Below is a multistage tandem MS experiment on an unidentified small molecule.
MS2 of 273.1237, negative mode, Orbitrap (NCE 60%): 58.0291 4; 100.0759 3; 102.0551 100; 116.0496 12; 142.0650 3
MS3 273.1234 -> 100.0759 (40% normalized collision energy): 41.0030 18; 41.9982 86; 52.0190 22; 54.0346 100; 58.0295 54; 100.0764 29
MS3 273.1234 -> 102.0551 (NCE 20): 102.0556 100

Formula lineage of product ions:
C15H17N2O3- -(C10H7NO2)-> C5H10NO-
C15H17N2O3- -(C11H9NO)-> C4H8NO2-
Question: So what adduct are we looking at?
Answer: [M-H]-
Question: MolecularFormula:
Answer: C15H18N2O3
Question: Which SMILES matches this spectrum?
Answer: CCC(NC(=O)CCc1c[nH]c2ccccc12)C(=O)O
